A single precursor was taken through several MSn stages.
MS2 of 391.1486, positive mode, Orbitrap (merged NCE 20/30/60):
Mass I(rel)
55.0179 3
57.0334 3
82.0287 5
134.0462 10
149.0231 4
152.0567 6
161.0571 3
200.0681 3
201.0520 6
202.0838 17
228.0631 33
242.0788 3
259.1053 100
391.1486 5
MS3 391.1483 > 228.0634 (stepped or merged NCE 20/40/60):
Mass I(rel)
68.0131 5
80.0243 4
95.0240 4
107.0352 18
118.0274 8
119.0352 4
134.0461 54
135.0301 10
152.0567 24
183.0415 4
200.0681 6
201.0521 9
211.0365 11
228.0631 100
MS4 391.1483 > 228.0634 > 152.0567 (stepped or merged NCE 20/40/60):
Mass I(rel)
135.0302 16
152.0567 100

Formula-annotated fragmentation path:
C15H19N8O5+ -(C6H13NO4)-> C9H6N7O+
Which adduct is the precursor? [M+H]+. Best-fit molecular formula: C15H18N8O5. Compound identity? Regadenoson. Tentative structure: CNC(=O)c1cnn(-c2nc(N)c3ncn(C4OC(CO)C(O)C4O)c3n2)c1.
